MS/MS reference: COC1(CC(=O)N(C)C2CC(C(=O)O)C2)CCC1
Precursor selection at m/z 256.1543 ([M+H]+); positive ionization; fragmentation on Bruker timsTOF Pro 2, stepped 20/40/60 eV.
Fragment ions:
95.050[7] <C6H7O+>
99.045[50] <C5H7O2+>
112.076[62] <C6H10NO+>
130.087[21] <C6H12NO2+>
156.066[39] <C7H10NO3+>
206.118[19] <C12H16NO2+>
224.128[100] <C12H18NO3+>
256.155[7] <C13H22NO4+>
CCS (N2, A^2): 160.8
